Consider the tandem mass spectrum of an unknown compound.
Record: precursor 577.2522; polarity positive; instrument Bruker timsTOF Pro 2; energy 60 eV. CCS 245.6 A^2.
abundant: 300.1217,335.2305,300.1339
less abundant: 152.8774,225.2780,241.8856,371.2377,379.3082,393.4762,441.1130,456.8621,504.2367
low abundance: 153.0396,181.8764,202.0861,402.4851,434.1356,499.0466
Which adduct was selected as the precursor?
[2M+Na]+
Major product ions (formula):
300.1217 C15H19NNaO4+, 202.0861 C12H12NO2+
Note: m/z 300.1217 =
C15H19NNaO4+
Molecular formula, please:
C15H19NO4
Moieties:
carboxylic acid, amide, methoxy, benzene ring
What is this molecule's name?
3-{[1-(3-methoxy-4-methylphenyl)cyclopropyl]formamido}propanoic acid
Canonical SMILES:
COc1cc(C2(C(=O)NCCC(=O)O)CC2)ccc1C
